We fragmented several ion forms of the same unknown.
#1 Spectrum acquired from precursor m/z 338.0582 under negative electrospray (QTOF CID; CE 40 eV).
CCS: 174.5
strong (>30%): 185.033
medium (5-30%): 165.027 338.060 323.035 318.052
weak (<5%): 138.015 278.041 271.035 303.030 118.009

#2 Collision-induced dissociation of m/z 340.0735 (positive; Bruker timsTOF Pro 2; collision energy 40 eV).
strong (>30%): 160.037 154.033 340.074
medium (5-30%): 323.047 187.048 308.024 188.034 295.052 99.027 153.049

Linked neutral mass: 339.0655 from 338.0582 as [M-H]-, 339.0662 from 340.0735 as [M+H]+
1. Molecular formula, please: C15H12F3N3OS
2. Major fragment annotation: from the [M+H]+ precursor, 323.047 C15H10F3N2OS+, 308.024 C14H7F3N2OS+, 160.037 C7H5F3N+, 153.049 C7H9N2S+
3. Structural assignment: c1cc(Cc2nc3sc(CC)cc3c(=O)[nH]2)ncc1C(F)(F)F
